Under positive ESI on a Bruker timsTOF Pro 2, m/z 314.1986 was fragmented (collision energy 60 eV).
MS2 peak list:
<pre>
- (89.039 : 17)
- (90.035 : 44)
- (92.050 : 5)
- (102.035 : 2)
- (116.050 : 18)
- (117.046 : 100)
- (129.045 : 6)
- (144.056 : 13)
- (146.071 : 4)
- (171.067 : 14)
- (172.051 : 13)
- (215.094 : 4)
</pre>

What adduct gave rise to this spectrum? [M+H]+. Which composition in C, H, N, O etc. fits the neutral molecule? C17H23N5O. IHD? 9. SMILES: CC(C)C1CN(C)CCN1C(=O)c1nnc2ccccc2c1N.
